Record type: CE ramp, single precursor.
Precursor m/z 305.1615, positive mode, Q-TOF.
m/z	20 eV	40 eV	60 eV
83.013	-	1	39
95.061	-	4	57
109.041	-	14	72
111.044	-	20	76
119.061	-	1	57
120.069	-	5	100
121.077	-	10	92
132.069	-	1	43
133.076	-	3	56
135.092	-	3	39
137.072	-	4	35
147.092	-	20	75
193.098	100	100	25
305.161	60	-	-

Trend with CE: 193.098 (C10H13N2O2+) dominant early, 120.069 (C7H8N2+) dominant late.
- Ion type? [M+H]+
- Formula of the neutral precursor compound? C15H20N4O3
- SMILES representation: CN(Cc1ccon1)C(=O)C1CCCOC1c1nccn1C
- Exam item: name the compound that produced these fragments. (2R,3R)-N-methyl-2-(1-methyl-1H-imidazol-2-yl)-N-[(1,2-oxazol-3-yl)methyl]oxane-3-carboxamide
